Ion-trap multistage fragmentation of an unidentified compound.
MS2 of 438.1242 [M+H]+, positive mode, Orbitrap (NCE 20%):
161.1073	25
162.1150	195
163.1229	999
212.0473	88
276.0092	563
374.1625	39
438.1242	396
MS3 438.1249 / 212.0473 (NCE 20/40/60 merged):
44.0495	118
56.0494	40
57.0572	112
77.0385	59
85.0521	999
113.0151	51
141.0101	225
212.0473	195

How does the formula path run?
C20H25ClN3O4S+, minus C10H14N2O2S gives C10H11ClNO2+
Formula: C20H24ClN3O4S
Smiles: O=C(COc1ccc(Cl)cc1)NCCS(=O)(=O)N1CCN(c2ccccc2)CC1
